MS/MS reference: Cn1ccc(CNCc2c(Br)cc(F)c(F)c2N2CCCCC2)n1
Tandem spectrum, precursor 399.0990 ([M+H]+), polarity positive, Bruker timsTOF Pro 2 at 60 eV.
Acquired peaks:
{126.029, 7}
{153.039, 100}
{166.047, 10}
{180.063, 11}
{181.071, 5}
{219.957, 4} C7H5BrF2N+
{231.958, 18} C8H5BrF2N+
{233.973, 14} C8H7BrF2N+
{243.957, 5} C9H5BrF2N+
{259.989, 9} C10H9BrF2N+
{286.005, 2} C12H11BrF2N+
{288.021, 13} C12H13BrF2N+
